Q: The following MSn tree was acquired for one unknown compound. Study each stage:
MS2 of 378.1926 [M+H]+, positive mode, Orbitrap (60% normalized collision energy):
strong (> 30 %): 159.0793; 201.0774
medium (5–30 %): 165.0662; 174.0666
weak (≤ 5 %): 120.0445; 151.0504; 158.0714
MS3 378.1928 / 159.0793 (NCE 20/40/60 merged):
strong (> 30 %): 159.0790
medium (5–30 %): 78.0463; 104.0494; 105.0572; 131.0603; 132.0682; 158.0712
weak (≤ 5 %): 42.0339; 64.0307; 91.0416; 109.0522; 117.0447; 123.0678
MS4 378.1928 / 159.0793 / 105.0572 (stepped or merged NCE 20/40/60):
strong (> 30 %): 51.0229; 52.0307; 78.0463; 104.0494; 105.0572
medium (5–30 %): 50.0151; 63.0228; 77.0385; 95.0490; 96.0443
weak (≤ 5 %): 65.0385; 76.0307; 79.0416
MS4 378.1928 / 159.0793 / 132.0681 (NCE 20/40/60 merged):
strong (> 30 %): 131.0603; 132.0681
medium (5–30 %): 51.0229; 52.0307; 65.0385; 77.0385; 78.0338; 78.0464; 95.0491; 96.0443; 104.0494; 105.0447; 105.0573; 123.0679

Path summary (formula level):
C21H24N5O2+, minus C12H15N2O2 gives C9H9N3+, minus C2H2N2 gives C7H7N+
C21H24N5O2+, minus C12H15N2O2 gives C9H9N3+, minus CHN gives C8H8N2+
Question: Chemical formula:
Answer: C21H23N5O2
Question: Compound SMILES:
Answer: O=C(NCc1ccc(-n2ccnc2)nc1)N1CC(C)OC(c2ccccc2)C1
